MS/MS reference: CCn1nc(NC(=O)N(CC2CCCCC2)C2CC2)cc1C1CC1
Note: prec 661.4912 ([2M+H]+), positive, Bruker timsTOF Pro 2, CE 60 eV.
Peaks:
+++, > 30 %: 178.098
++, 5–30 %: 154.158, 150.068
Collision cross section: 274.1
